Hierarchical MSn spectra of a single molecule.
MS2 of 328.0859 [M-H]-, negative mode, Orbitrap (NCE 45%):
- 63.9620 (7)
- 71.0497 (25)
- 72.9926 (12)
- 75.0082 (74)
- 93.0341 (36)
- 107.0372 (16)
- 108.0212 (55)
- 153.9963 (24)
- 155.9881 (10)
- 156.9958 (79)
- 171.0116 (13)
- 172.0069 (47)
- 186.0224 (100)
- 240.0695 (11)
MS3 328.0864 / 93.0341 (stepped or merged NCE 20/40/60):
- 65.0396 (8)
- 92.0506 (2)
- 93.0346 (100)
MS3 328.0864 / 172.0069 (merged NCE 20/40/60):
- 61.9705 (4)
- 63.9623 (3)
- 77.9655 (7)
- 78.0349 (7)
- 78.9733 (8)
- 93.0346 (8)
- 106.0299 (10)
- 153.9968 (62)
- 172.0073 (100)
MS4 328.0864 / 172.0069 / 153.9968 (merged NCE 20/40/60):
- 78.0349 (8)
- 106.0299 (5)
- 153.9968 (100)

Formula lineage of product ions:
C14H18NO6S-, minus C8H13NO5S gives C6H5O-
C14H18NO6S-, minus C8H12O3 gives C6H6NO3S-, minus H2O gives C6H4NO2S-
formula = C14H19NO6S
smiles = c1ccc(S(=O)(=O)N2CCC(OCC(=O)O)CC2)c(OC)c1
